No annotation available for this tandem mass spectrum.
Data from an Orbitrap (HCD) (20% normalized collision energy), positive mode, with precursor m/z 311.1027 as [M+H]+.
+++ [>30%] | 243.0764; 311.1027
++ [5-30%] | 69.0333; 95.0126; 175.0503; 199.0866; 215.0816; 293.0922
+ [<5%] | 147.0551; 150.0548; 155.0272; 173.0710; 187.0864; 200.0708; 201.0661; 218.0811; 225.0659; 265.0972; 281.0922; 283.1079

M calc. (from [M+H]+): 311.1027 - 1.0073 = 310.0954 Da
Searched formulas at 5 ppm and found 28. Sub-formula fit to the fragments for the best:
C8H16FN6O4P -0.1 ppm, 97%
C17H14N2O4 +0.2 ppm, 98%
C9H16ClFN6O3 -0.7 ppm, 95%
C10H20ClN4O3P -2.4 ppm, 87%
Tied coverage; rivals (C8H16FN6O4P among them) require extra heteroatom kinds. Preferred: C17H14N2O4, +0.2 ppm, RDBE 12.
Fragment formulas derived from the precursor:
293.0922 C17H13N2O3+, loss of water (H2O)
283.1079 C16H15N2O3+, loss of carbon monoxide (CO)
243.0764 C13H11N2O3+, loss of C4H4O
215.0816 C12H11N2O2+, loss of C5H4O2
199.0866 C12H11N2O+, loss of C5H4O3
175.0503 C9H7N2O2+, loss of C8H8O2
95.0126 C5H3O2+, loss of C12H12N2O2
69.0333 C4H5O+, loss of C13H10N2O3
Correct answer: c1(C)ccc(NC(=O)c2ccco2)cc1NC(=O)c1ccco1 with formula C17H14N2O4
